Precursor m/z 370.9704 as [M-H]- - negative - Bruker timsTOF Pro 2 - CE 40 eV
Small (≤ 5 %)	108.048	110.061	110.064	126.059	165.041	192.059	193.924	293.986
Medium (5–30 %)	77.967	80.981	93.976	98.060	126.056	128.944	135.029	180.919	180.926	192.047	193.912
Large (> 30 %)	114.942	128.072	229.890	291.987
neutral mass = 371.9772
precursor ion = C11H13Cl2N2O4S2-
formula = C11H14Cl2N2O4S2
smiles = NC(=O)C1(CNS(=O)(=O)c2cc(Cl)sc2Cl)CCOCC1
